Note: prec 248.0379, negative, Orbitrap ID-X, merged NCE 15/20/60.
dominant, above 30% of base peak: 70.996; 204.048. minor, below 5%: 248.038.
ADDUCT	[M-H]-
CANDIDATE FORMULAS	C7H11F4NO2S (+2.1 ppm), C5H14ClFN3O3P (+2.6 ppm), C12H11NO3S (-3.2 ppm), C6H10F3NO6 (-3.4 ppm); 11 CHNOPSFCl formulas within 5 ppm
FORMULA	C12H11NO3S
FRAGMENTS	204.048 C11H10NOS-
GROUPS	carboxylic acid; methoxy; benzene ring; thiazole
SMILES	COc1ccc(-c2nc(C)c(C(=O)O)s2)cc1
